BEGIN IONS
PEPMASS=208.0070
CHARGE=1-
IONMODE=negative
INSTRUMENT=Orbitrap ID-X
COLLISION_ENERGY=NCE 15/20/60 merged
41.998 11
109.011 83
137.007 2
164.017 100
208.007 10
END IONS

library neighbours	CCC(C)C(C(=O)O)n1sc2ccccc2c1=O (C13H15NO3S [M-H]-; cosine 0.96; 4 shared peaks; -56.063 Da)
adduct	[M-H]-
formula	C9H7NO3S
fragments	164.017 C8H6NOS-; 41.998 CNO-
smiles	O=C(O)Cn1sc2ccccc2c1=O
